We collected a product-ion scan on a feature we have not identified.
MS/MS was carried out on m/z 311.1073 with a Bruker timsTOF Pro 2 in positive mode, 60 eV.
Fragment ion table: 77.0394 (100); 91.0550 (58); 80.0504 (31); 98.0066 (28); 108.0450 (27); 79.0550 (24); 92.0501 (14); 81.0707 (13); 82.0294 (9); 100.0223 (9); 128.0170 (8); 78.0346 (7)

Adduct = [M+H]+
Neutral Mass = 310.0987
Precursor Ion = C14H19N2O4S+
Formula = C14H18N2O4S
Rdbe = 7
Smiles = CS(=O)(=O)c1cccnc1C(=O)NC1CC2(CCOC2)C1
